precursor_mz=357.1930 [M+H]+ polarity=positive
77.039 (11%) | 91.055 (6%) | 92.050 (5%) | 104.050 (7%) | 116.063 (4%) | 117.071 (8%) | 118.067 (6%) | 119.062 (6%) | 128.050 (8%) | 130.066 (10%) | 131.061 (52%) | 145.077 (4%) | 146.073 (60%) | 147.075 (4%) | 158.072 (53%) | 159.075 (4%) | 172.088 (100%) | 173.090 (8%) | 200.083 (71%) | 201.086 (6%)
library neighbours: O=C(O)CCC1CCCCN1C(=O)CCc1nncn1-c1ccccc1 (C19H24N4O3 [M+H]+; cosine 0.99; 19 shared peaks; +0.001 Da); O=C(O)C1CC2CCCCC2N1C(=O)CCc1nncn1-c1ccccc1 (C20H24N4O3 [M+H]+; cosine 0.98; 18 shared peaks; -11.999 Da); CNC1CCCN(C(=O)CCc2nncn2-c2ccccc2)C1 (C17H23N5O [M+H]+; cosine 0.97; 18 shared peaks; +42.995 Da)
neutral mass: 356.1848
formula: C19H24N4O3
rdbe: 10
smiles: O=C(O)CCC1CCCN(C(=O)CCc2nncn2-c2ccccc2)C1
name: 3-{1-[3-(4-phenyl-4H-1,2,4-triazol-3-yl)propanoyl]piperidin-3-yl}propanoic acid
instrument: Bruker timsTOF Pro 2
collision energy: 60 eV
ccs: 183.5
